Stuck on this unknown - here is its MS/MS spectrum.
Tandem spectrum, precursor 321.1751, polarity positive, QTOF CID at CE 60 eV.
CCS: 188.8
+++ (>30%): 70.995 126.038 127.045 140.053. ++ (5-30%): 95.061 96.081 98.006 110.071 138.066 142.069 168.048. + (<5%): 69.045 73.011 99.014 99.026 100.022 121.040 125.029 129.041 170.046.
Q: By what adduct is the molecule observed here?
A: [M+H]+
Q: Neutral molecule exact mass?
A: 320.1671
Q: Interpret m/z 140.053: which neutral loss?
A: C9H15N3O
Q: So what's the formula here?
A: C16H24N4OS
Q: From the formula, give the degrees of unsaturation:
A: 7
Q: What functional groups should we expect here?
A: amide; pyrazole; thiazole
Q: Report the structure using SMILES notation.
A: Cc1nc(C(C)C)sc1C(=O)Nc1c(C)nn(C(C)C)c1C
